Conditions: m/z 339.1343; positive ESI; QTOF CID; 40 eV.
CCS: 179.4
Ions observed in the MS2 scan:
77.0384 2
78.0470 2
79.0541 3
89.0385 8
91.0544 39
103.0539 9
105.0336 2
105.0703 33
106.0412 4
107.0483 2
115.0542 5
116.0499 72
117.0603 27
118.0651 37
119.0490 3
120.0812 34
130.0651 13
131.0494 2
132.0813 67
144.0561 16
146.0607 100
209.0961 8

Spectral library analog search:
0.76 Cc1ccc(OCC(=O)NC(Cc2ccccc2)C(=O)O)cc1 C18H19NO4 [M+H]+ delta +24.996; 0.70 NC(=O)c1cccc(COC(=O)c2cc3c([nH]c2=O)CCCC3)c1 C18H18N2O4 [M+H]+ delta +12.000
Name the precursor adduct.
[M+H]+
From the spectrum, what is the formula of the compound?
C19H18N2O4
Peak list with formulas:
146.0607 C9H8NO+, 132.0813 C9H10N+, 116.0499 C8H6N+
Report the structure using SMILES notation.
N#CCc1ccc(OCC(=O)NC(Cc2ccccc2)C(=O)O)cc1
